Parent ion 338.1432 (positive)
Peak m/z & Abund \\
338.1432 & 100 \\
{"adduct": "[M+H]+", "neutral_mass": "337.1361", "formula": "C18H19N5S", "instrument": "Orbitrap ID-X", "collision_energy": "20% (normalized)"}
